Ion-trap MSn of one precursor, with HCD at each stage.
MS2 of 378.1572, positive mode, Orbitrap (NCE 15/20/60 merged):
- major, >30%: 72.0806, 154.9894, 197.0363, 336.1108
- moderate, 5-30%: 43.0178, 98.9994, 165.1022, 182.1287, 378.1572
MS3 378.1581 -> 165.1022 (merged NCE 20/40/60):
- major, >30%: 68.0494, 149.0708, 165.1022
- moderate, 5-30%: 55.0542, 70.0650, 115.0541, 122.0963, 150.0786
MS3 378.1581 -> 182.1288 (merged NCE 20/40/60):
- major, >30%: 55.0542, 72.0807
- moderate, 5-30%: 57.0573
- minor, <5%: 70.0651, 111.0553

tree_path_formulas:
C19H25ClN3O3+ -(C10H12ClNO2)-> C9H13N2O+
C19H25ClN3O3+ -(C10H9ClO2)-> C9H16N3O+
Adduct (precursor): [M+H]+
Molecular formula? C19H24ClN3O3
Candidate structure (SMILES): CC(C)Oc1ccc(Cl)cc1C(=O)NC(c1nc(C2CC2)no1)C(C)C
